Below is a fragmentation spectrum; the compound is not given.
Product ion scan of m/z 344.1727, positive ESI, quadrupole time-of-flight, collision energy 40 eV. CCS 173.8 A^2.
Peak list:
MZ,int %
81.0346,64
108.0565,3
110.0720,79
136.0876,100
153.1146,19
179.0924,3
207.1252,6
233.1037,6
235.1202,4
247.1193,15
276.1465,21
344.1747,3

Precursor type [M+H]+; M(neutral) = 344.1727 - 1.0073 = 343.1654 Da.
Neutral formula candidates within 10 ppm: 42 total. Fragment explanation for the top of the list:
C15H26N3O4P -2.0 ppm, 100%
C17H21N5O3 +2.9 ppm, 100%
C16H25NO7 +6.8 ppm, 100%
Tied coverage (C17H21N5O3 / C16H25NO7). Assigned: C17H21N5O3 | +2.9 ppm | RDBE 10
Going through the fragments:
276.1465 C13H18N5O2+, loss of C4H4O
247.1193 C12H15N4O2+, loss of C5H7NO
233.1037 C11H13N4O2+, loss of C6H9NO
153.1146 C7H13N4+, loss of C10H9NO3
136.0876 C7H10N3+, loss of C10H12N2O3
110.0720 C5H8N3+, loss of C12H14N2O3
81.0346 C5H5O+, loss of C12H17N5O2
Bond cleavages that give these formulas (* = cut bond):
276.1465 *CN1CC(C(=O)NC(C)c2nnc3n2CCC3)CC1=O
247.1193 *CC(CC(*)=O)C(=O)NC(C)c1nnc2n1CCC2
233.1037 *C(=O)CC(*)C(=O)NC(C)c1nnc2n1CCC2
153.1146 *NC(C)c1nnc2n1CCC2
Conclusion: 1-[(furan-2-yl)methyl]-5-oxo-N-(1-{5H,6H,7H-pyrrolo[2,1-c][1,2,4]triazol-3-yl}ethyl)pyrrolidine-3-carboxamide, C17H21N5O3, CC(NC(=O)C1CC(=O)N(Cc2ccco2)C1)c1nnc2n1CCC2.
